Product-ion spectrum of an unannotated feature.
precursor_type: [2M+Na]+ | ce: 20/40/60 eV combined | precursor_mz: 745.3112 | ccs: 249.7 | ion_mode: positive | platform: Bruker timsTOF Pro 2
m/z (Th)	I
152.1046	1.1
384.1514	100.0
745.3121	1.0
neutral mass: 361.1613
precursor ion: C32H44F6N6NaO6+
formula: C16H22F3N3O3
rdbe: 6
groups: alcohol; urea; pyridine; trifluoromethyl
smiles: O=C(NCc1ccnc(OCC(F)(F)F)c1)NC1CCCCC1CO
name: 3-[2-(hydroxymethyl)cyclohexyl]-1-{[2-(2,2,2-trifluoroethoxy)pyridin-4-yl]methyl}urea
